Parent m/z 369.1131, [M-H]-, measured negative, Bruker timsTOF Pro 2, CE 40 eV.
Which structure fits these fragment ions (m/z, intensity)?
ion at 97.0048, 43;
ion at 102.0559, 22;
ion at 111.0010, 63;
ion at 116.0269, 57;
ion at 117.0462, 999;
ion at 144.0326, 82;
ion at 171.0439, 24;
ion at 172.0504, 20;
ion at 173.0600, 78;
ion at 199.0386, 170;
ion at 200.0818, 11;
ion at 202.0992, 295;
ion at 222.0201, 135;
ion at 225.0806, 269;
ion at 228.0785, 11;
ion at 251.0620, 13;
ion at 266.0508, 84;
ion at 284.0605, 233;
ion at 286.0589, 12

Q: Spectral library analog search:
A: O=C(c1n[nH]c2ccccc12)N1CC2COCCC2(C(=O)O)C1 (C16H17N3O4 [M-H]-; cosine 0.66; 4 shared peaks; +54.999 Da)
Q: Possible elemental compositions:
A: C19H19ClN4O2 (+2.0 ppm), C16H23Cl2F3N2 (+3.6 ppm), C17H23FN2O2S2 (+5.1 ppm), C18H24FO3PS (+9.7 ppm); 120 CHNOPSFCl formulas within 10 ppm
Q: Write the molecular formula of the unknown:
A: C19H19ClN4O2
Q: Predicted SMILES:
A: CCN(CC(=O)NCc1ccc(Cl)cc1)C(=O)c1n[nH]c2ccccc12
